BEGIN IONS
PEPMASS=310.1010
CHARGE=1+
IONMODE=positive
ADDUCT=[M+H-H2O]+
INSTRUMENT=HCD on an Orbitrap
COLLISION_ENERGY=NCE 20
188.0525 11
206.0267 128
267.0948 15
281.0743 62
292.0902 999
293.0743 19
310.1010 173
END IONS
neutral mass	327.1041
candidate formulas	C17H17N3O2S (+0.4 ppm), C15H19FNO4P (+2.2 ppm), C9H21N5O4S2 (+2.4 ppm), C14H15F6NO (-4.6 ppm), C10H20ClFN5O2P (+4.8 ppm); 27 CHNOPSFCl formulas within 5 ppm
formula	C17H17N3O2S
smiles	Cn1cccc1C(O)CNC(=O)c1csc(-c2ccccc2)n1
